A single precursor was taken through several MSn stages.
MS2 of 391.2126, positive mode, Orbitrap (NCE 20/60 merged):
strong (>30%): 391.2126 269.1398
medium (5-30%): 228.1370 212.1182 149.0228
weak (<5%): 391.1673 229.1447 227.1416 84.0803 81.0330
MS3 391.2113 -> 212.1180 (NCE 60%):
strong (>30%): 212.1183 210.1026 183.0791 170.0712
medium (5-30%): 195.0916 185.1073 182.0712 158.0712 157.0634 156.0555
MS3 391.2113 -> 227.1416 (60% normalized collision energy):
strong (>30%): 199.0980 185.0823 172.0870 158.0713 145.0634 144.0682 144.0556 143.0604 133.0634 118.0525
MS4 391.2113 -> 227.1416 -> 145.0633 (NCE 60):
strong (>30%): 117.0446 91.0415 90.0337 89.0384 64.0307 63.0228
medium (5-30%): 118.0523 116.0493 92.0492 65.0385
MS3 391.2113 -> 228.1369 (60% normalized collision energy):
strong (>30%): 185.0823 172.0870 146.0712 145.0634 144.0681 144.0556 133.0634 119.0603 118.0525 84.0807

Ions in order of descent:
C23H27N4O2+ -(C10H13NO2)-> C13H14N3+
C23H27N4O2+ -(C10H11O2)-> C13H16N4+
ADDUCT: [M+H]+
FORMULA: C23H26N4O2
SMILES: COc1ccc(CCC(=O)Nc2ccc3ncnc(N4CCCCC4)c3c2)cc1
NAME: 3-(4-METHOXYPHENYL)-N-[4-(PIPERIDIN-1-YL)QUINAZOLIN-6-YL]PROPANAMIDE
